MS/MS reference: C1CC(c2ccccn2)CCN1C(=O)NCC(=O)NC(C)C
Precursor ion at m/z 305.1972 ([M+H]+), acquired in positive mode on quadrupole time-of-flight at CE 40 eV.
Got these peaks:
big peaks, over 30%	146.0970	189.1030
mid-size peaks, 5 to 30%	117.0579	118.0657	131.0734	163.1236
small peaks, up to 5%	101.0352	119.0730	130.0659	144.0815	161.1081
